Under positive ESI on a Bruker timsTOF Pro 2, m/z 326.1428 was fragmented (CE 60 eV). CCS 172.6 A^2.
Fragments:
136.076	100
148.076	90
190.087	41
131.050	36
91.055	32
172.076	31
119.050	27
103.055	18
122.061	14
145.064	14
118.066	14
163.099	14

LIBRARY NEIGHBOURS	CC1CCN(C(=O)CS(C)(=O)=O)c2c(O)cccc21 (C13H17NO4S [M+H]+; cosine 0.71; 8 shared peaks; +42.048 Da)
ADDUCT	[M+H]+
NEUTRAL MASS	325.1348
FORMULA	C16H23NO4S
FRAGMENTS	190.087 C11H12NO2+; 148.076 C9H10NO+; 136.076 C8H10NO+; 131.050 C9H7O+; 91.055 C7H7+
SMILES	CC(C)CS(=O)(=O)CC(=O)N1CCC(C)c2cccc(O)c21
